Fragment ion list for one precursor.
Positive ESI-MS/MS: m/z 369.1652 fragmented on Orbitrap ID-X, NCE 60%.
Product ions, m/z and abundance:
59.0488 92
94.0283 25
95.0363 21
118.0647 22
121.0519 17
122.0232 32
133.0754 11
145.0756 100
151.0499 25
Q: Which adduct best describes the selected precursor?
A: [M+H]+
Q: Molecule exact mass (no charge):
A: 368.1597
Q: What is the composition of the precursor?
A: C18H21N6O3+
Q: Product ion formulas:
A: 145.0756 C9H9N2+; 122.0232 C6H4NO2+; 59.0488 C3H7O+
Q: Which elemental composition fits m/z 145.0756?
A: C9H9N2+
Q: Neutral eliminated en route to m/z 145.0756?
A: C9H12N4O3
Q: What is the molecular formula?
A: C18H20N6O3
Q: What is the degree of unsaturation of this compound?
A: 12
Q: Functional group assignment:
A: amide; methoxy; benzene ring; pyridine
Q: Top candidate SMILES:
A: c1c(C(=O)NCc2nnnn2-c2ccc(C)cc2)ccnc1OCCOC
